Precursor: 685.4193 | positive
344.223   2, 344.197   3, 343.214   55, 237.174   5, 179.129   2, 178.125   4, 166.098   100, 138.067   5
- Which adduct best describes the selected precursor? [2M+H]+
- From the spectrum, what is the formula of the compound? C19H26N4O2
- Product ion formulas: 343.214 C19H27N4O2+, 166.098 C8H12N3O+, 138.067 C6H8N3O+
- What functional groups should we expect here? urea, benzene ring, pyrazole
- Connectivity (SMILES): CC1(C)CN(C(=O)Nc2c(C)nn(CC)c2C)Cc2ccccc2O1
- What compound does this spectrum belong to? N-(1-ethyl-3,5-dimethyl-1H-pyrazol-4-yl)-2,2-dimethyl-2,3,4,5-tetrahydro-1,4-benzoxazepine-4-carboxamide
- Which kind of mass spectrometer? Bruker timsTOF Pro 2
- Collision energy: 60 eV
- Collision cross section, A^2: 267.4
